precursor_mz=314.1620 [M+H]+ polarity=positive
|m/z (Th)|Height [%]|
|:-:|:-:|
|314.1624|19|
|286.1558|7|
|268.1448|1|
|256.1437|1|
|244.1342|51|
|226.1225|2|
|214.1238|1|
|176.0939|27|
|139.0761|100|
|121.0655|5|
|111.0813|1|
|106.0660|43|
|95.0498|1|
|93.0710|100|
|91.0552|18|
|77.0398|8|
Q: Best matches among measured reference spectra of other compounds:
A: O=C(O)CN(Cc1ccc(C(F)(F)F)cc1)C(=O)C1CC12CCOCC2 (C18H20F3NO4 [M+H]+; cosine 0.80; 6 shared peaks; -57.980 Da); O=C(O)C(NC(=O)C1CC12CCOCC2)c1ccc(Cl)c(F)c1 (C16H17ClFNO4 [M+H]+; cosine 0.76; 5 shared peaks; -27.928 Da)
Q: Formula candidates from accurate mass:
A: C14H24N3O3P (-2.6 ppm), C16H19N5O2 (+2.7 ppm), C9H24FN7S2 (+9.1 ppm); 27 CHNOPSFCl formulas within 10 ppm
Q: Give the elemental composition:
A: C16H19N5O2
Q: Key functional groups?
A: amide; benzene ring
Q: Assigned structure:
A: O=C(Nc1ccc(Cc2nnn[nH]2)cc1)C1CC12CCOCC2
Q: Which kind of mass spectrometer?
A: Bruker timsTOF Pro 2
Q: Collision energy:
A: 20 eV
Q: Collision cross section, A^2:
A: 182.2
